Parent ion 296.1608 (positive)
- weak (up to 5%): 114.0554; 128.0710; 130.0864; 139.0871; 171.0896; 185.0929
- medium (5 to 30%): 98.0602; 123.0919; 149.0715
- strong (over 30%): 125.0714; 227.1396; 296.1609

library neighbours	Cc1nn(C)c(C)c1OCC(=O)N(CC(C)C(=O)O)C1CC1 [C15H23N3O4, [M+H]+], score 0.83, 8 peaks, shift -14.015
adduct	[M+H]+
neutral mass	295.1532
candidate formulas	C14H21N3O4 (+1.1 ppm), C9H22ClN7O2 (+4.0 ppm), C12H26NO5P (-4.5 ppm), C12H18FN7O (-7.3 ppm), C14H21F4NO (-8.1 ppm); 19 CHNOPSFCl formulas within 10 ppm
formula	C14H21N3O4
smiles	Cc1nn(C)c(C)c1OCC(=O)N1CCCC1CC(=O)O
instrument	Bruker timsTOF Pro 2
collision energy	20 eV
ccs	162.2
